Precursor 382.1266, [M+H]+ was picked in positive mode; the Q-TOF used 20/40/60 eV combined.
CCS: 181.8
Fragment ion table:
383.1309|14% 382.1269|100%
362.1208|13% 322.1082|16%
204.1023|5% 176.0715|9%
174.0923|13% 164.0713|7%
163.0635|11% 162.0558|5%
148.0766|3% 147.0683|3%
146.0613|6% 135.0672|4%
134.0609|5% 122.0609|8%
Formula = C19H18F3NO4
Smiles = O=C1CCc2cc(OCC(O)COc3cccc(C(F)(F)F)c3)ccc2N1
